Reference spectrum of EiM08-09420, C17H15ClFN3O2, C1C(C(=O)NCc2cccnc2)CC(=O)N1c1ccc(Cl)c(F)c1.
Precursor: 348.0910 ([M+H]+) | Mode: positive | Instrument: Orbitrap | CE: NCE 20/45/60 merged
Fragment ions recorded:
158.0166 (100), 163.0866 (72), 348.0906 (67), 92.0493 (46), 191.0815 (20), 109.0759 (9), 65.0384 (9), 93.0571 (8), 123.0477 (7), 145.0759 (6), 107.0602 (4), 174.0551 (4)
